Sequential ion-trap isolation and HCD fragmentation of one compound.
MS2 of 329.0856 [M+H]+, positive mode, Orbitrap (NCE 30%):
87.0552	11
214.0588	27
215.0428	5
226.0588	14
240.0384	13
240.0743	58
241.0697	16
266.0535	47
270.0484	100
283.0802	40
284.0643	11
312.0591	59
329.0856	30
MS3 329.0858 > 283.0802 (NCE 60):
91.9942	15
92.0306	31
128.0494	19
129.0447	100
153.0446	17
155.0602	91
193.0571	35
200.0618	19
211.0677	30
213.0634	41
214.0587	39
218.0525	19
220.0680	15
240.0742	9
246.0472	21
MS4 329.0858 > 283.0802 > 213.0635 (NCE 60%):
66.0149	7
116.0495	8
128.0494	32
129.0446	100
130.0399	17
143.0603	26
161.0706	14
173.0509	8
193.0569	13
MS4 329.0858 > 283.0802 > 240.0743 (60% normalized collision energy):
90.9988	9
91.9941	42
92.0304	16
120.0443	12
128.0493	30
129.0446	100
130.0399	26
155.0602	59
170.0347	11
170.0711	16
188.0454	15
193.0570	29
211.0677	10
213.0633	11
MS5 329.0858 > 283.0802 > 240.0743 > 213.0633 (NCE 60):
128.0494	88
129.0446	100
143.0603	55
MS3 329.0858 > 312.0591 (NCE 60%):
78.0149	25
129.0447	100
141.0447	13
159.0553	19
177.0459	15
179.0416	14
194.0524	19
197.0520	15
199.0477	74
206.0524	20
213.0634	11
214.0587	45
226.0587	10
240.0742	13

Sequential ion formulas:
C13H12F3N4O3+ -(CH2O2)-> C12H10F3N4O+ -(CHNO)-> C11H9F3N3+ -(CHN)-> C10H8F3N2+
C13H12F3N4O3+ -(H3N)-> C13H9F3N3O3+
Question: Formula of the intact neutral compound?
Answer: C13H11F3N4O3
Question: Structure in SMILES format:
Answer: NC(=O)CC(Nc1nc(C(F)(F)F)nc2ccccc12)C(=O)O
